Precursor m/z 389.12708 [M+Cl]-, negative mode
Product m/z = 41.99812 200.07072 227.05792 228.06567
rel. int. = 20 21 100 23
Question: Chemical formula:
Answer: C20H22N2O4
Question: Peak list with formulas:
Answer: 228.06567 C13H10NO3-; 200.07072 C12H10NO2-; 41.99812 CNO-
Question: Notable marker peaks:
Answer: 41.99812 = cyanate
Question: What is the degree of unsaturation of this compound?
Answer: 11
Question: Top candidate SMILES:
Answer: NC(=O)c1cccc(-c2cc(OC(=O)NC3CCCCC3)ccc2O)c1
Question: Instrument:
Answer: Orbitrap ID-X
Question: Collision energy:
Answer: NCE 60%
